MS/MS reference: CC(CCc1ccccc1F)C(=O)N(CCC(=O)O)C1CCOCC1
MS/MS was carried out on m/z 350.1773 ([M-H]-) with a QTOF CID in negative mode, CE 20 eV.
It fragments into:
above 30% of base peak: 350.178 [C19H25FNO4-] / 278.156 [C16H21FNO2-] / 172.098 [C8H14NO3-]. 5-30%: 156.103 [C8H14NO2-]. below 5%: 258.150 [C16H20NO2-] / 126.094 [C7H12NO-].
Ion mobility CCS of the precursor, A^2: 186.9
